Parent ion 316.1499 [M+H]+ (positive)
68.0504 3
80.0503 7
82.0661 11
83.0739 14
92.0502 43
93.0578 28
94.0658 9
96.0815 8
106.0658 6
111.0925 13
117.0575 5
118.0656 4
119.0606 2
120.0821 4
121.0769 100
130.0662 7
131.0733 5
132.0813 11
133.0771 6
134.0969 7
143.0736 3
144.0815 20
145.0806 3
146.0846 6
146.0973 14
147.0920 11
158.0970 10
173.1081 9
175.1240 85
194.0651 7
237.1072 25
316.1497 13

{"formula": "C14H22FN3O2S", "precursor_ion": "C14H23FN3O2S+", "fragments": "237.1072 C9H18FN2O2S+; 111.0925 C6H11N2+; 93.0578 C6H7N+; 83.0739 C5H9N+; 82.0661 C5H8N+", "smiles": "c1ccnc(CN2CCC(NS(=O)(=O)CCCF)CC2)c1", "instrument": "Bruker timsTOF Pro 2", "collision_energy": "40 eV", "ccs": "174.1"}
